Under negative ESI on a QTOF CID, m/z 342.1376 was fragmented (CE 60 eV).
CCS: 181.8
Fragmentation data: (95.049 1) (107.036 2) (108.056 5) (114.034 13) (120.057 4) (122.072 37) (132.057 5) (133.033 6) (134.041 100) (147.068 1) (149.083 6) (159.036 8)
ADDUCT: [M-H]-
NEUTRAL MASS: 343.1445
PRECURSOR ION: C17H17FN5O2-
FRAGMENTS: 134.041 C8H5FN-; 122.072 C6H8N3-; 114.034 C8H4N-
FORMULA: C17H18FN5O2
RDBE: 11
GROUPS: amide; methoxy; benzene ring; indole; pyrrolidine; aryl fluoride
SMILES: COC1CC(c2nc(C)n[nH]2)N(C(=O)c2cc3cc(F)ccc3[nH]2)C1
